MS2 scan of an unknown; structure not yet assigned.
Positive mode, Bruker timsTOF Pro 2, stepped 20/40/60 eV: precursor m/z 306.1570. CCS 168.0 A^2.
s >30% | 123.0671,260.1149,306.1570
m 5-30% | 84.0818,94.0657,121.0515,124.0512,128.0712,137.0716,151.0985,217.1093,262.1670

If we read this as [M+H]+, the neutral should be 306.1570 - 1.0073 = 305.1497 Da.
Filtering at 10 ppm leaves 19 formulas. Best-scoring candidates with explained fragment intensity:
C12H24N3O4P -2.4 ppm, 100%
C13H24ClN3O3 -2.9 ppm, 89%
C14H19N5O3 +3.1 ppm, 100%
C14H27NO2S2 +4.6 ppm, 89%
C13H23NO7 +7.4 ppm, 94%
Parsimony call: C14H19N5O3 (+3.1 ppm, RDBE 8) beats C12H24N3O4P, which covers the fragments equally but needs more heteroatom kinds.
Identify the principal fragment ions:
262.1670 C13H20N5O+, loss of carbon dioxide (CO2)
260.1149 C12H14N5O2+, loss of ethanol (C2H6O)
151.0985 C7H11N4+, loss of C7H9NO3
123.0671 C5H7N4+, loss of C9H13NO3
84.0818 C5H10N+, loss of C9H10N4O3; tetrahydropyridinium (piperidine type)
Proposed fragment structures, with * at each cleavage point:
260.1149 *C(=O)N1CCCC(c2nc(-c3nc(C)c[nH]3)no2)C1
84.0818 *C1CCCN(*)C1
In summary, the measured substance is CCOC(=O)N1CCCC(c2nc(-c3nc(C)c[nH]3)no2)C1, of composition C14H19N5O3.
